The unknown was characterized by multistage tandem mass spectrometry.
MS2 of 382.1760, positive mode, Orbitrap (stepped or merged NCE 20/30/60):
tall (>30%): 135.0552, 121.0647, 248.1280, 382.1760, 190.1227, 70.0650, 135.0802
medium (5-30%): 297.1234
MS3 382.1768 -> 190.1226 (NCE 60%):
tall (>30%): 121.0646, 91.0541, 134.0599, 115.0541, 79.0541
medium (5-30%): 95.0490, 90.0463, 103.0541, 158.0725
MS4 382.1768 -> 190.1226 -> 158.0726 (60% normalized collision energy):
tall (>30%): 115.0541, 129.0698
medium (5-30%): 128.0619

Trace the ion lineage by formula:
C21H24N3O4+ -(C9H8N2O3)-> C12H16NO+ -(CH6N)-> C11H10O+
1. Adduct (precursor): [M+H]+
2. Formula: C21H23N3O4
3. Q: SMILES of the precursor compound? COc1ccc(C2C(C(=O)NCc3ccncc3)OCC(=O)N2C2CC2)cc1
